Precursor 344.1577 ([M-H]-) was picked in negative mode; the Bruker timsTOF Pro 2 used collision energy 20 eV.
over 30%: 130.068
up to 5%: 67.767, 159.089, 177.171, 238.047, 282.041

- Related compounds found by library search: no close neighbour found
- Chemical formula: C16H22F3N3O2
- Give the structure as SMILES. OCCN(CC(F)F)C(=O)NC1CCCN(c2ccccc2F)C1
